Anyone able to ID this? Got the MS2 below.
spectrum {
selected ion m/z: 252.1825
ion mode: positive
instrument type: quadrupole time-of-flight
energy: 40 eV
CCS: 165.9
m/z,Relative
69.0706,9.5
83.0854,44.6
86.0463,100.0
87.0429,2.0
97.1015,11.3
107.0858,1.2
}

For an [M+H]+ ion, the uncharged species has mass 252.1825 - 1.0073 = 251.1752 Da.
Even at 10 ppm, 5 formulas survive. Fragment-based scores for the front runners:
C9H22FN5O2 -2.1 ppm, 40%
C12H21N5O +2.4 ppm, 100%
C10H26N3O2P -4.1 ppm, 99%
We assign C12H21N5O, which fits the MS/MS peaks best (+2.4 ppm; RDBE = 5).
How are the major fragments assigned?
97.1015 C7H13+, loss of C5H9N5O
86.0463 CH4N5+, loss of C11H18O
83.0854 C6H11+, loss of C6H11N5O
69.0706 C5H9+, loss of C7H13N5O
Annotation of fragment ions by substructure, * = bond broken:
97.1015 *CC1CCCCC1
86.0463 *Nc1nnn[nH]1
83.0854 *C1CCCCC1
69.0706 *CCCCC*
Pretty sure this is CCC(CC1CCCCC1)C(=O)Nc1nnn[nH]1 - formula checks out as C12H21N5O.
